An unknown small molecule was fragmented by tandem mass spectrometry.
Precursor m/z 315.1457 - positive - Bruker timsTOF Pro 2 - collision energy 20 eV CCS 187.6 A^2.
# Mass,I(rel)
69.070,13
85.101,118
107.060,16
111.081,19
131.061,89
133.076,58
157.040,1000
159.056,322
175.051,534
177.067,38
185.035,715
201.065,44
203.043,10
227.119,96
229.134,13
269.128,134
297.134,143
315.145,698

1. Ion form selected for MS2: [M+H]+
2. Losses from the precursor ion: H2O (water) to 297.134
3. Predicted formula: C16H18N4O3
4. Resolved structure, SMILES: c1cc(-n2cc(C(=O)O)nn2)ccc1NC(=O)CC(C)C1CC1
5. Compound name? 1-[4-(3-cyclopropylbutanamido)phenyl]-1H-1,2,3-triazole-4-carboxylic acid
